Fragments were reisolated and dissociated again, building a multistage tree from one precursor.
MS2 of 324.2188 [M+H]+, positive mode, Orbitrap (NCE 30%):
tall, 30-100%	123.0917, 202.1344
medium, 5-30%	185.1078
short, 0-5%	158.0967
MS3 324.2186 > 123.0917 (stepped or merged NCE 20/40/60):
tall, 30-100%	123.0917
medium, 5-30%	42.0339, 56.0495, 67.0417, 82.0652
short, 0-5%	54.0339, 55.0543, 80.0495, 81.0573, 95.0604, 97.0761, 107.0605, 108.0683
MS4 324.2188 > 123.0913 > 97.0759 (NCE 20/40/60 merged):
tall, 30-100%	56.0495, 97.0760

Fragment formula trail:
C19H26N5+ -(C12H15N3)-> C7H11N2+ -(C2H2)-> C5H9N2+
- Chemical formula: C19H25N5
- What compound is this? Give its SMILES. Cc1ccc(C)c(-n2ncc(NC(C)c3cc(C)n(C)n3)c2C)c1
